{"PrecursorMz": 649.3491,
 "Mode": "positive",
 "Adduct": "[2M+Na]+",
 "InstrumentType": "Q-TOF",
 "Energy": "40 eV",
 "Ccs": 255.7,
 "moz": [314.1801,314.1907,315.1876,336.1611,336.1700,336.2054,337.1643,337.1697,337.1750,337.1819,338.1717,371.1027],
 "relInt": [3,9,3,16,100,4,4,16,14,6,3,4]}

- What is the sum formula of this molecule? C18H23N3O2
- Which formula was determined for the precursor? C36H46N6NaO4+
